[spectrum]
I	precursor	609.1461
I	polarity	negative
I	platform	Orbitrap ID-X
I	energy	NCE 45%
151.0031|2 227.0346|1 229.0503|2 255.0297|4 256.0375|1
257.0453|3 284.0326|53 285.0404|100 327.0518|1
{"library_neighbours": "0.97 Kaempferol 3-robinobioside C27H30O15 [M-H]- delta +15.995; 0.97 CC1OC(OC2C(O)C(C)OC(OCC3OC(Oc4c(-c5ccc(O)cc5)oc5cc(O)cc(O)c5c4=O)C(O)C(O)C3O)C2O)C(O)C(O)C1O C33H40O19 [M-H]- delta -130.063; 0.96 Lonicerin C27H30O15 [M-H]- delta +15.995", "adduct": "[M-H]-", "candidate_formulas": "C27H30O16 (0.0 ppm), C28H30F3N2O6PS (+3.2 ppm), C18H32F5N2O13P (-4.7 ppm); 504 CHNOPSFCl formulas within 5 ppm", "formula": "C27H30O16", "diagnostic_ions": "151.0031 = flavonoid A-ring RDA ion (1,3A-)", "rdbe": "13", "class": "Flavonoids", "np_class": "Shikimates and Phenylpropanoids / Flavonoids / Flavonols", "groups": "phenol; alcohol; glycoside; benzene ring", "smiles": "O=c1c(OC2OC(COC3OC(CO)C(O)C(O)C3O)C(O)C(O)C2O)c(-c2ccc(O)cc2)oc2cc(O)cc(O)c12", "name": "Kaempferol 3-O-gentiobioside", "reported_from": "Senna alata, Tribulus terrestris, Meconopsis horridula, Meconopsis grandis, among others"}
